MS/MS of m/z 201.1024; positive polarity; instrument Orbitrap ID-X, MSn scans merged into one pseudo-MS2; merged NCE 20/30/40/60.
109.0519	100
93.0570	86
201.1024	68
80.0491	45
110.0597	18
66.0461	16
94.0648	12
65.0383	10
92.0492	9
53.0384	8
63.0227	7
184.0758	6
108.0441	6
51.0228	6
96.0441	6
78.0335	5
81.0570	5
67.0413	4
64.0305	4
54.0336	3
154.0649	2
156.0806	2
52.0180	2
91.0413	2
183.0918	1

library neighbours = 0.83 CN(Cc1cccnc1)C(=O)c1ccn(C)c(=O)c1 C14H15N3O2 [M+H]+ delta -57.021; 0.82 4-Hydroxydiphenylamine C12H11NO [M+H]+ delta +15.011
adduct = [M+H]+
formula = C12H12N2O
groups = phenol, aniline nitrogen, benzene ring, pyridine
smiles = Oc1ccccc1NCc1ccccn1
